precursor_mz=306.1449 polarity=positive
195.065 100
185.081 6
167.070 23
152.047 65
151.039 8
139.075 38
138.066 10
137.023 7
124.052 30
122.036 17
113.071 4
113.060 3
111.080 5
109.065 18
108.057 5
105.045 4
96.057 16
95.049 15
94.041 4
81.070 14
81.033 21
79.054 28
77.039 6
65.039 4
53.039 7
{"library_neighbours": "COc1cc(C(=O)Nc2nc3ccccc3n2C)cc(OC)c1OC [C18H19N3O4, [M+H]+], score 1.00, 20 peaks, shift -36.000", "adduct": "[M+H]+", "formula": "C15H19N3O4", "fragments": "195.065 C10H11O4+; 152.047 C8H8O3+; 139.075 C8H11O2+", "rdbe": "8", "smiles": "COc1cc(C(=O)Nc2cc(C)nn2C)cc(OC)c1OC", "instrument": "Orbitrap ID-X", "collision_energy": "NCE 60"}
